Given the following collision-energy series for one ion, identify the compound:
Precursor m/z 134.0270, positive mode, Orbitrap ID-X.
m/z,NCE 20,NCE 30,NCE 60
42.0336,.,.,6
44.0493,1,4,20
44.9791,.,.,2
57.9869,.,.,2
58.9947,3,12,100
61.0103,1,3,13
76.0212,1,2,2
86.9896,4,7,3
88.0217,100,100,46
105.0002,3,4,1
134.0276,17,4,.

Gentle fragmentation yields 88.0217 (C3H6NS+) as the main ion, while stronger fragmentation makes 58.9947 (C2H3S+) the main ion.
1. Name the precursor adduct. [M+H]+
2. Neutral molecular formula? C4H7NO2S
3. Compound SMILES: O=C(O)C1CSCN1
4. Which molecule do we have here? Timonacic
